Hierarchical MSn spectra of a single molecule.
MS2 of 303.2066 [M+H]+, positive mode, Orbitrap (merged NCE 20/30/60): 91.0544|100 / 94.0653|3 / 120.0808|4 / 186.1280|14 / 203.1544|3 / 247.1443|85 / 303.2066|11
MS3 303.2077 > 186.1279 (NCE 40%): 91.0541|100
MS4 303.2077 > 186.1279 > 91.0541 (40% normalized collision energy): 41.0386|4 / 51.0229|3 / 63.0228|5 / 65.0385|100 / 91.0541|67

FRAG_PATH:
C18H27N2O2+ -(C5H11NO2)-> C13H16N+ -(C6H9N)-> C7H7+
Question: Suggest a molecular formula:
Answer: C18H26N2O2
Question: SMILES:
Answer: CC(C)(C)OC(=O)NC1CN(Cc2ccccc2)CC12CC2
